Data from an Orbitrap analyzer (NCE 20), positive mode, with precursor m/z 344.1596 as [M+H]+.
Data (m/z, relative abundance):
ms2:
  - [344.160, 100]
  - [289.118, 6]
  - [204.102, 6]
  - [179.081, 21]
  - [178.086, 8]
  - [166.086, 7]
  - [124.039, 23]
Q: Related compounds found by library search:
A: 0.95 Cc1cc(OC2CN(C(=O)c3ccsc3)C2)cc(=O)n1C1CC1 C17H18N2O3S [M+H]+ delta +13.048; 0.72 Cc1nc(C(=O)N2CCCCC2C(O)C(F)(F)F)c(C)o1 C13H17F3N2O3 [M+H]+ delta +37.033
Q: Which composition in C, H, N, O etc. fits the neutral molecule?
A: C18H21N3O4
Q: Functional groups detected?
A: amide, pyridine
Q: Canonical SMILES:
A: Cc1noc(C)c1C(=O)N1CC(Oc2cc(C)n(C3CC3)c(=O)c2)C1
